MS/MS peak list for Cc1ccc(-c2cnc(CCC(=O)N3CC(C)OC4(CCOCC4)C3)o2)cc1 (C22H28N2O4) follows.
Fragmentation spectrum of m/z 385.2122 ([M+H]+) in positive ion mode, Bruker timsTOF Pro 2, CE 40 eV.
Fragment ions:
strong (>30%): 172.077 [C11H10NO+] 214.087 [C13H12NO2+]
medium (5-30%): 117.071 367.202 [C22H27N2O3+]
weak (<5%): 186.093 [C12H12NO+] 271.144 [C16H19N2O2+]
